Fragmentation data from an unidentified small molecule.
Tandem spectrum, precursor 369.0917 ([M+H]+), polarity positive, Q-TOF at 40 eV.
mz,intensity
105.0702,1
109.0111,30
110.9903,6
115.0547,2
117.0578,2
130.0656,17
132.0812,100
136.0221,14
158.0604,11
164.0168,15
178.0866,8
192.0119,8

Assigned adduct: [M+H]+. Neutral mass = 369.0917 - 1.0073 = 368.0844 Da.
Mass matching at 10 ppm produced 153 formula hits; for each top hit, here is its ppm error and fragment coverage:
C16H17FN2O5S +0.6 ppm, 100%
C12H16N8O2S2 +1.8 ppm, 100%
C19H16N2O4S +3.7 ppm, 100%
The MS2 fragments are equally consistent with C19H16N2O4S and with C12H16N8O2S2; C19H16N2O4S is the formula (+3.7 ppm, RDBE 13).
Fragment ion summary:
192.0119 C9H6NO2S+, loss of C10H11NO2
178.0866 C10H12NO2+, loss of C9H5NO2S
164.0168 C8H6NOS+, loss of C11H11NO3
158.0604 C10H8NO+, loss of C9H9NO3S
136.0221 C7H6NS+, loss of C12H11NO4
132.0812 C9H10N+, loss of C10H7NO4S
130.0656 C9H8N+, loss of C10H9NO4S
Rough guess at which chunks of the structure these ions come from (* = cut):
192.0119 *C(=O)Cc1coc(-c2cccs2)n1
178.0866 *N1Cc2ccccc2CC1C(=O)O
164.0168 *Cc1coc(-c2cccs2)n1
132.0812 *C1Cc2ccccc2CN1*
ID: O=C(O)C1Cc2ccccc2CN1C(=O)Cc1coc(-c2cccs2)n1  FORMULA: C19H16N2O4S
